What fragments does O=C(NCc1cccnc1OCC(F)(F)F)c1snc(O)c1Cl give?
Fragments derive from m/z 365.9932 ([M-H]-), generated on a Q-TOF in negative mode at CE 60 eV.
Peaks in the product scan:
         M/Z         Int.        label
     68.9965           54         CF3-
     72.9732           11
     73.9715           32
     81.9762           16        C3NS-
     90.9416           98
     91.0298            5      C5H3N2-
     97.9714            5
     99.0061            6     C2H2F3O-
    104.9444            2      C2ClNS-
    116.0387            7
    119.0254          100     C6H3N2O-
    132.0329           10
    132.9391           28     C3ClNOS-
    140.0359            2
    148.0096           16
    159.0018           55
    161.0180           36
    174.9965            7
    176.0051           12
Ion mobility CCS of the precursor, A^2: 183.0
